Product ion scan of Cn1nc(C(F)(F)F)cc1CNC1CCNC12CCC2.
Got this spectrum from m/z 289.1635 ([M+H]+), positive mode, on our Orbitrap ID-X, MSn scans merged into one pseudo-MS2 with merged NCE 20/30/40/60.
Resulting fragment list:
(55.0541 0.044) <C4H7+>,(67.0415 0.051) <C4H5N+>,(67.0540 0.024) <C5H7+>,(68.0493 0.024) <C4H6N+>,(69.0697 0.044) <C5H9+>,(80.0493 0.022) <C5H6N+>,(81.0697 0.055) <C6H9+>,(82.0649 0.181) <C5H8N+>,(91.0541 0.020) <C7H7+>,(110.0963 1.000) <C7H12N+>,(163.0477 0.087) <C6H6F3N2+>,(289.1638 0.096) <C13H20F3N4+>
